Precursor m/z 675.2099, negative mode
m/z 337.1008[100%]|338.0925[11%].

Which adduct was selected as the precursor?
[2M-H]-
Anyone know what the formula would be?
C16H16F2N2O4
Exercise: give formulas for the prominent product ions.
337.1008 C16H15F2N2O4-
Which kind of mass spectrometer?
Bruker timsTOF Pro 2
Which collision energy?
20 eV
CCS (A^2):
245.9
